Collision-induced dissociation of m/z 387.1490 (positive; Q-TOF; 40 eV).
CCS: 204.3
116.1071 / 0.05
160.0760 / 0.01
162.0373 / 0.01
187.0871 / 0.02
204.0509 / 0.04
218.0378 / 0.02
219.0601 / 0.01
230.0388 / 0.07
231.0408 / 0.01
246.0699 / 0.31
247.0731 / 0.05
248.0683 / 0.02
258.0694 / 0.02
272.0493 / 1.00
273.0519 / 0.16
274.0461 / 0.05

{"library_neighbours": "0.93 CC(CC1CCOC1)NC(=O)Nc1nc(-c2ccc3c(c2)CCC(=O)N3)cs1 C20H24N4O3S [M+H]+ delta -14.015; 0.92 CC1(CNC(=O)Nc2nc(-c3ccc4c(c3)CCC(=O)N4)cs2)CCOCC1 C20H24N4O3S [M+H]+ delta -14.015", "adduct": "[M+H]+", "formula": "C19H22N4O3S", "smiles": "C1(CC)(CNC(=O)Nc2nc(-c3ccc4c(c3)CCC(=O)N4)cs2)COC1", "name": "3-[(3-ethyloxetan-3-yl)methyl]-1-[4-(2-oxo-1,2,3,4-tetrahydroquinolin-6-yl)-1,3-thiazol-2-yl]urea"}
